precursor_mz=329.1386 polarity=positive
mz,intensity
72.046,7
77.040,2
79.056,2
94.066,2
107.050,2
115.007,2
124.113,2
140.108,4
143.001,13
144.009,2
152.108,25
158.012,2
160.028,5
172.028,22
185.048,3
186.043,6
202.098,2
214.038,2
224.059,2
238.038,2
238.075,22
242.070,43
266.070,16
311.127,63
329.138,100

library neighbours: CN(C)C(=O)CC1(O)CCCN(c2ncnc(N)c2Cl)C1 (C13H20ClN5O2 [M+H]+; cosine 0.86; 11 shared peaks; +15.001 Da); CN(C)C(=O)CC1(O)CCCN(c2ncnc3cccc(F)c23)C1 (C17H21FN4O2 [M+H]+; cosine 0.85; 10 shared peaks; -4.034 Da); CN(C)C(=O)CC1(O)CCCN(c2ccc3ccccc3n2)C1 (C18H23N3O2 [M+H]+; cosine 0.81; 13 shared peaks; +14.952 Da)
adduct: [M+H]+
candidate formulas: C12H26ClN2O4P (-1.7 ppm), C12H17F5N4O (-2.8 ppm), C14H21ClN4O3 (+3.4 ppm), C13H21N4O4P (+3.9 ppm), C14H24Cl2F2N2 (+8.7 ppm); 58 CHNOPSFCl formulas within 10 ppm
formula: C14H21ClN4O3
smiles: COc1ncc(Cl)c(N2CCCC(O)(CC(=O)N(C)C)C2)n1
instrument: Bruker timsTOF Pro 2
collision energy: 20/40/60 eV combined
ccs: 171.4
